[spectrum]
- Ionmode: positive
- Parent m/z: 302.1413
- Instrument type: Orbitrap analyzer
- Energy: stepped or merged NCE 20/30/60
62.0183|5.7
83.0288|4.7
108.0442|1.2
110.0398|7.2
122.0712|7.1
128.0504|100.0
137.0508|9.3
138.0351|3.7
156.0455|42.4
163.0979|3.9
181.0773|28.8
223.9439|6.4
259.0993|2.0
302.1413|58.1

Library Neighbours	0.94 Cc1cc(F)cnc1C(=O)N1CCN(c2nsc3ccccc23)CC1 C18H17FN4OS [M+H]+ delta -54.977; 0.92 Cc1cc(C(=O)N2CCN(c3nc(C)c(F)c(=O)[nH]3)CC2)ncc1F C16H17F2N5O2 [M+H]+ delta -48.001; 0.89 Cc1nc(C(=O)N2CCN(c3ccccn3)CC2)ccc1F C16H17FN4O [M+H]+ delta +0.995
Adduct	[M+H]+
Formula	C15H16FN5O
Groups	amide, pyridine, piperazine, pyrimidine, aryl fluoride
Smiles	Cc1cc(F)cnc1C(=O)N1CCN(c2ncccn2)CC1
